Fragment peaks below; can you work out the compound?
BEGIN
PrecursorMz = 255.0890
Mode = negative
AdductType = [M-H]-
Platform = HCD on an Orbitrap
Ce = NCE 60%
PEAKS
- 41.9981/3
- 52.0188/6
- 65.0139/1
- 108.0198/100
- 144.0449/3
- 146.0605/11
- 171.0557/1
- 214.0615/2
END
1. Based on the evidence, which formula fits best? C13H12N4O2
2. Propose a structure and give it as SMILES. O=C1CCc2cc(C(=O)Nc3ccn[nH]3)ccc2N1
